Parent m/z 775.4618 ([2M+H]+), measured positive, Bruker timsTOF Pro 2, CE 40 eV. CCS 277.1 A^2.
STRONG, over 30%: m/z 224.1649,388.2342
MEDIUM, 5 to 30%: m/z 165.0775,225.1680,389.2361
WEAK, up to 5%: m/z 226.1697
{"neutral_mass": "387.2270", "formula": "C20H29N5O3", "smiles": "c1(CNC(=O)N(CC(O)COc2cccc(C)c2)C(C)C)nnc2n1CCC2"}
